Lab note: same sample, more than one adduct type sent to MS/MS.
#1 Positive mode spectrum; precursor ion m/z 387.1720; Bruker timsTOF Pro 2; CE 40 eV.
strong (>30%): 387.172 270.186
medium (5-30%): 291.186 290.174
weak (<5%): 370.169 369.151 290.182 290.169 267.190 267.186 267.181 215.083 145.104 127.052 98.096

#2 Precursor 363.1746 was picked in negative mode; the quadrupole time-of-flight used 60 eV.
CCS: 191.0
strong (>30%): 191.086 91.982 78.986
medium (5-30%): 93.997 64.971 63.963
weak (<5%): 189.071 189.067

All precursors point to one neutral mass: 364.1828 from 387.1720 as [M+Na]+, 364.1819 from 363.1746 as [M-H]-.
Give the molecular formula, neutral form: C19H28N2O3S
Write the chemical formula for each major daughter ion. from the [M-H]- precursor, 191.086 C7H15N2O2S-, 93.997 CH4NO2S-, 91.982 CH2NO2S-, 78.986 CH3O2S-, 64.971 HO2S-
Putative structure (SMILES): CS(=O)(=O)NCC1CCCCN1C(=O)Cc1ccc2c(c1)CCCC2
